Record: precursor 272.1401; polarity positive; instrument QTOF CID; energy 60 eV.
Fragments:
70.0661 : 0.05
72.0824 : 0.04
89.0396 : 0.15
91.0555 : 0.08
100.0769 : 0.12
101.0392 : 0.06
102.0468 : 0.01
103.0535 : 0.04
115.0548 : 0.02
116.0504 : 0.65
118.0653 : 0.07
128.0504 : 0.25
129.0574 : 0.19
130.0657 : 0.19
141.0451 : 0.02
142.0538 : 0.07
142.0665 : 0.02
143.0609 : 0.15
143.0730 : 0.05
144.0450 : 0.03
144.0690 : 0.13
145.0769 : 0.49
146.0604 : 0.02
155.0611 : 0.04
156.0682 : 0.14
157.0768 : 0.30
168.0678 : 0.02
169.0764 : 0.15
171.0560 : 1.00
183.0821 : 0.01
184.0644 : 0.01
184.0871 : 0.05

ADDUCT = [M+H]+
FORMULA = C15H17N3O2
SMILES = O1CCN(C)CC1C(=O)Nc1cccc2cnccc12
